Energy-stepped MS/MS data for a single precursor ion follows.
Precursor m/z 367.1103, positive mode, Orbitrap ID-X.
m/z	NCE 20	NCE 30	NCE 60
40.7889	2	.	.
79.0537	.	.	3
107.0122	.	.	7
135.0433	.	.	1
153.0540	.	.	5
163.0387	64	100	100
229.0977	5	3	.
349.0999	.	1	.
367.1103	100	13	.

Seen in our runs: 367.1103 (C20H19N2O3S+) tops the low-energy scan, 163.0387 (C9H7O3+) tops the high-energy scan.
{"adduct": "[M+H]+", "formula": "C20H18N2O3S", "smiles": "Cc1ccc(-c2csc(NC(=O)c3ccc4c(c3)OCCO4)n2)c(C)c1"}
